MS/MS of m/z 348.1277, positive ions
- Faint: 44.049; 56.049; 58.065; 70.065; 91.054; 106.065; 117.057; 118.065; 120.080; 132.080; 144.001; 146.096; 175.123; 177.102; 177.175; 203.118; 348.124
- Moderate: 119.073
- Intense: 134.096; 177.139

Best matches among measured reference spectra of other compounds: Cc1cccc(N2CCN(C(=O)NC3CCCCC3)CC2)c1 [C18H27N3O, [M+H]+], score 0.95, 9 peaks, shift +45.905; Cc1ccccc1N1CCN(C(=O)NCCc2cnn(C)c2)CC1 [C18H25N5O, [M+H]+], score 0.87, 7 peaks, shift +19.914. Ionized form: [M+H]+. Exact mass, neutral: 347.1201. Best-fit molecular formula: C18H19ClFN3O. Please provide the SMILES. Cc1ccccc1N1CCN(C(=O)Nc2ccc(F)c(Cl)c2)CC1. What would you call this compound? N-(3-chloro-4-fluorophenyl)-4-(2-methylphenyl)-1-piperazinecarboxamide. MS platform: Orbitrap ID-X. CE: stepped or merged NCE 15/20/60.
